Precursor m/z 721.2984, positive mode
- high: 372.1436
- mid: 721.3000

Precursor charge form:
[2M+Na]+
Elemental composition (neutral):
C19H19N5O2
What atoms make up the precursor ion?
C38H38N10NaO4+
Instrument:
Bruker timsTOF Pro 2
Collision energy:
20 eV
CCS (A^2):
262.1
